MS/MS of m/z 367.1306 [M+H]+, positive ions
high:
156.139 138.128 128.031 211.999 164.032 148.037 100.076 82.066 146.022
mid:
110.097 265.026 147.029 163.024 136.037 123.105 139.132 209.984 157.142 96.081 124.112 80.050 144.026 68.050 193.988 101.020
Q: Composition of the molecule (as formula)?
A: C15H21F3N2O3S
Q: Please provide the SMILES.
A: O=S(=O)(c1ccc(C(F)(F)F)nc1)N1CCC(C(C)(C)C)C(O)C1
Q: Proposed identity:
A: 4-tert-butyl-1-{[6-(trifluoromethyl)pyridin-3-yl]sulfonyl}piperidin-3-ol
Q: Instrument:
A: Bruker timsTOF Pro 2
Q: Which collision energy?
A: 40 eV
Q: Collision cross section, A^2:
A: 179.6
